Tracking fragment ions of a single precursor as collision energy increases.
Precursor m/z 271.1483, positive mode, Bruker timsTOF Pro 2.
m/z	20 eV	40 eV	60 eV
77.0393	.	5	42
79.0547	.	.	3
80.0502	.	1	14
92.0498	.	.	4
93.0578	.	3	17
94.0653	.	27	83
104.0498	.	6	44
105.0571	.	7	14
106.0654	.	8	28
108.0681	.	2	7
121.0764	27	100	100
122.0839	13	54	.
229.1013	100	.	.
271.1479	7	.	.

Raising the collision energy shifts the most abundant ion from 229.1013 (C10H17N2O2S+) to 121.0764 (C7H9N2+).
ADDUCT: [M+H]+
FRAGMENTS: 229.1013 C10H17N2O2S+; 122.0839 C7H10N2+; 121.0764 C7H9N2+; 106.0654 C7H8N+; 105.0571 C7H7N+; 104.0498 C7H6N+; 77.0393 C6H5+
FORMULA: C13H22N2O2S
NAME: N-{2-methyl-3-[(propan-2-yl)amino]phenyl}propane-1-sulfonamide
SMILES: CCCS(=O)(=O)Nc1cccc(NC(C)C)c1C
